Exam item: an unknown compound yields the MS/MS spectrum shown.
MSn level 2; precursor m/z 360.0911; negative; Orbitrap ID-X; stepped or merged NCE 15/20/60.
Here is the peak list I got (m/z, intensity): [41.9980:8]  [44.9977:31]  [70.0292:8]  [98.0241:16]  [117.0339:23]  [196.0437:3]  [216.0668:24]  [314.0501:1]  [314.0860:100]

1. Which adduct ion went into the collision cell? [M+HCOO]-
2. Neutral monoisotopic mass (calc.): 315.0929
3. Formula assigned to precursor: C18H18NO5S-
4. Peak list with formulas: 314.0860 C17H16NO3S-; 216.0668 C12H10NO3-; 70.0292 C3H4NO-; 41.9980 CNO-
5. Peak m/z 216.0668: C12H10NO3-
6. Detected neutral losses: CH2O2 (formic acid from the adduct) to 314.0860
7. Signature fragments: 41.9980 = cyanate
8. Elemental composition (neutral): C17H17NO3S
9. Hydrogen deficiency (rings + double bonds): 10
10. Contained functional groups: amide; alcohol; benzene ring; furan; thiophene
11. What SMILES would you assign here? C(NC(=O)c1cc2ccccc2o1)C(C)(O)Cc1ccsc1
